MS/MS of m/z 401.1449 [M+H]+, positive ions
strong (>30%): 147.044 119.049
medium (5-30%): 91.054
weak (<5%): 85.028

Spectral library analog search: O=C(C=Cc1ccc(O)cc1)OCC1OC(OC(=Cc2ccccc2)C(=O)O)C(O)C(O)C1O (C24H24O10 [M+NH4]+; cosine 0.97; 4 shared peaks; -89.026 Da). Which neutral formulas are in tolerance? C12H23ClF2N8OS (+1.0 ppm), C18H24O10 (+1.7 ppm), C13H25ClN4O8 (+3.8 ppm), C16H21FN4O7 (-4.5 ppm); 79 CHNOPSFCl formulas within 5 ppm. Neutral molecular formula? C18H24O10. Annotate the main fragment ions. 147.044 C9H7O2+, 119.049 C8H7O+, 91.054 C7H7+. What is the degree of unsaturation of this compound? 7. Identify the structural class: Glycerolipids. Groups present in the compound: ester; phenol; alcohol; glycoside; benzene ring. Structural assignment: O=C(C=Cc1ccc(O)cc1)OCC(O)COC1OC(CO)C(O)C(O)C1O. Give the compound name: Regaloside A. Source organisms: Lilium brownii, Lilium auratum, Fritillaria camschatcensis, Lilium tenuifolium, among others. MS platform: Orbitrap ID-X. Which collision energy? NCE 60.
